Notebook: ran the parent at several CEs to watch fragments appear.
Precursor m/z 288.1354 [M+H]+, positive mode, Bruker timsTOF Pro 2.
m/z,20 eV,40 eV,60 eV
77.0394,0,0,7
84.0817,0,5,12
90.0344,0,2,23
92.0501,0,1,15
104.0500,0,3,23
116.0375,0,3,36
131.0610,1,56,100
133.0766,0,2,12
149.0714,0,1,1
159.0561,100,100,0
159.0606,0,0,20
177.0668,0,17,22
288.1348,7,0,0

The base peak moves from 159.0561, C9H7N2O+, at the lowest energy to 131.0610, C8H7N2+, at the highest.
Q: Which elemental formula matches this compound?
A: C15H17N3O3
Q: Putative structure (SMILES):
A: Cn1cnc2cc(C(=O)OCC(=O)N3CCCC3)ccc21
